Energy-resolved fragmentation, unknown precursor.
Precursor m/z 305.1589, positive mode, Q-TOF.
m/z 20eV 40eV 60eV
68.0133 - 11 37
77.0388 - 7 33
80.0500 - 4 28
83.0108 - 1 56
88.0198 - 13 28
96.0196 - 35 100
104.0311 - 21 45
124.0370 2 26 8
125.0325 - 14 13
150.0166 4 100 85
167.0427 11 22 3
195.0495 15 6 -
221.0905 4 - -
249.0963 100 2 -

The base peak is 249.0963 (C9H12F3N4O+) when the collision energy is low and 96.0196 (C3H2N3O+) when it is high.
{"adduct": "[M+H]+", "fragments": "249.0963 C9H12F3N4O+, 195.0495 C5H6F3N4O+, 150.0166 C5H3F3NO+, 124.0370 C4H5F3N+, 104.0311 C4H4F2N+, 96.0196 C3H2N3O+, 83.0108 C2H2F3+, 80.0500 C5H6N+", "formula": "C13H19F3N4O", "smiles": "CC(C)(C)n1cc(C(=O)N(CC(F)(F)F)C2CCC2)nn1"}
